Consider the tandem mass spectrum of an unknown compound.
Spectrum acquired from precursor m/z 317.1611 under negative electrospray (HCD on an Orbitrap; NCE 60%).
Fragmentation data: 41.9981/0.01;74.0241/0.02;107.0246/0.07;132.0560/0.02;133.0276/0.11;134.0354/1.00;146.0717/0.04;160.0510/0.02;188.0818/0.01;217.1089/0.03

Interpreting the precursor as [M-H]- gives M = 317.1611 + 1.0073, i.e. 318.1684 Da.
13 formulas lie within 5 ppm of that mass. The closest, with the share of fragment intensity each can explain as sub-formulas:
C10H23N8O2P +0.7 ppm, 98%
C9H19FN10O2 +2.3 ppm, 97%
C16H22N4O3 -2.6 ppm, 100%
C9H22N10OS -4.7 ppm, 95%
Result: C16H22N4O3 explains the most MS/MS signal at -2.6 ppm, RDBE 8.
Fragments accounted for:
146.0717 C8H8N3-, loss of C8H13NO3
134.0354 C6H4N3O-, loss of C10H17NO2
133.0276 C6H3N3O-, loss of C10H18NO2
Fragment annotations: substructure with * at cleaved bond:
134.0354 *n1c(=O)[nH]c2cccnc21
133.0276 *n1c(=O)[nH]c2cccnc21
Correct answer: CCCOCC(=O)N1CCC(n2c(=O)[nH]c3cccnc32)CC1 with formula C16H22N4O3
